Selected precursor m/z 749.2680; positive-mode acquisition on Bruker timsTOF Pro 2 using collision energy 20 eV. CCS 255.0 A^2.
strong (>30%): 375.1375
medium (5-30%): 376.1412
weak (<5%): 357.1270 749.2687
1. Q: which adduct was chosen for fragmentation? [2M+H]+
2. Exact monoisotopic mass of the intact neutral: 374.1300
3. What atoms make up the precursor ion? C38H45N4O8S2+
4. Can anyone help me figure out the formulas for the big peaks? 375.1375 C19H23N2O4S+
5. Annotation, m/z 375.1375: C19H23N2O4S+
6. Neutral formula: C19H22N2O4S
7. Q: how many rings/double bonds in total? 10
8. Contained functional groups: amide, alcohol, sulfonamide, benzene ring, piperidine
9. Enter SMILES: CN(C(=O)c1cccc(S(=O)(=O)N2CCCC(O)C2)c1)c1ccccc1
10. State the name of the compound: 3-[(3-hydroxypiperidin-1-yl)sulfonyl]-N-methyl-N-phenylbenzamide
